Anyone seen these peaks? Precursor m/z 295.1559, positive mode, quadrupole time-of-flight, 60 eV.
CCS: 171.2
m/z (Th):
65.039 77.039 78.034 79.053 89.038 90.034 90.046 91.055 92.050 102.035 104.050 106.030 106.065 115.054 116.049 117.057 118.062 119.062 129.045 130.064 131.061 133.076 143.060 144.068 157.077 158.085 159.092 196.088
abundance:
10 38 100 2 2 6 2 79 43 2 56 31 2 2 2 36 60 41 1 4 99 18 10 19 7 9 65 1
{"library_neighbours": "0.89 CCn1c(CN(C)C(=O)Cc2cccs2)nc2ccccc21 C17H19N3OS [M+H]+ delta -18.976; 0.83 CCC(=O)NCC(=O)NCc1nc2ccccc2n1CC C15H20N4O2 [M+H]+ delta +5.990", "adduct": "[M+H]+", "neutral_mass": "294.1481", "formula": "C17H18N4O", "smiles": "CCn1c(CN(C)C(=O)c2cccnc2)nc2ccccc21"}
